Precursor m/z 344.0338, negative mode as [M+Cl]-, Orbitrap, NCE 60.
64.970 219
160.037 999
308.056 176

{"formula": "C12H14F3NO3S", "precursor_ion": "C12H14ClF3NO3S-", "fragments": "308.056 C12H13F3NO3S-, 64.970 HO2S-", "smiles": "O=S(=O)(NCC1CCCO1)c1cccc(C(F)(F)F)c1"}
